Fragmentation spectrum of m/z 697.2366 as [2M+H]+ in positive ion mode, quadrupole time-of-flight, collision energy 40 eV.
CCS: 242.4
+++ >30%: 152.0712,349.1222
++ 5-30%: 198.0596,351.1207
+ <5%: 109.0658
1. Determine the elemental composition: C17H20N2O4S
2. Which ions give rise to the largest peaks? 152.0712 C8H10NO2+, 109.0658 C7H9O+
3. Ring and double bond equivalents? 9
4. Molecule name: 3-hydroxy-4-methyl-N-{1-[3-(methylsulfamoyl)phenyl]ethyl}benzamide
5. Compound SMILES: CNS(=O)(=O)c1cccc(C(C)NC(=O)c2ccc(C)c(O)c2)c1
